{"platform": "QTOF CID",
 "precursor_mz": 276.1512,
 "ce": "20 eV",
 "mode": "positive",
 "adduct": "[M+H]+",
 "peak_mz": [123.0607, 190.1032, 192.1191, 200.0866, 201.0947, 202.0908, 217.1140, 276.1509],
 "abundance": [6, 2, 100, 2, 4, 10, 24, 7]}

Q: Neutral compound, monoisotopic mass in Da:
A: 275.1434
Q: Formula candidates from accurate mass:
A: C15H18FN3O (+1.9 ppm), C18H17N3 (+6.1 ppm), C15H21N3S (-6.2 ppm), C10H18F5N3 (+6.7 ppm); 12 CHNOPSFCl formulas within 10 ppm
Q: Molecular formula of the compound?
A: C15H18FN3O
Q: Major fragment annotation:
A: 192.1191 C12H15FN+; 123.0607 C8H8F+
Q: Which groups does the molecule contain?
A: tertiary amine, benzene ring, aryl fluoride
Q: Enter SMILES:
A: Cc1nnc(CN(CCc2cccc(F)c2)C2CC2)o1
